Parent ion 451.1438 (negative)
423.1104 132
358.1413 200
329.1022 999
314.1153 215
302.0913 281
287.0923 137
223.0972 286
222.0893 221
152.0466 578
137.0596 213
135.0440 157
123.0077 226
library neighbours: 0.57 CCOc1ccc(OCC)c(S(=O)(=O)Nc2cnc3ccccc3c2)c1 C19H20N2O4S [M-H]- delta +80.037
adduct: [M-H]-
formula: C23H24N4O4S
precursor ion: C23H23N4O4S-
fragments: 423.1104 C21H19N4O4S-
neutral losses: C2H4 (ethylene) to 423.1104
smiles: CCOc1ccc(S(=O)(=O)Nc2ccc(-c3cn4ccc(C)nc4n3)cc2)c(OCC)c1
instrument: Orbitrap ID-X
collision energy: NCE 45%
